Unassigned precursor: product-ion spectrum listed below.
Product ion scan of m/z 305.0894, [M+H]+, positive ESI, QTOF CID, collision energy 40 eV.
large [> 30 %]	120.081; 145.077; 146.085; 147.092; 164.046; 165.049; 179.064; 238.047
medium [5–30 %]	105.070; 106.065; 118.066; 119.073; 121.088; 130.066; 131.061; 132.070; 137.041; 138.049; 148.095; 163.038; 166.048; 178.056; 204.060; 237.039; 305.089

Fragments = 238.047 C10H12N3S2+; 120.081 C8H10N+; 119.073 C8H9N+; 118.066 C8H8N+; 105.070 C8H9+
Formula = C14H16N4S2
Groups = aniline nitrogen, nitrile, thioether, benzene ring
Smiles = Cc1cccc(Nc2nnc(SCCCC#N)s2)c1C
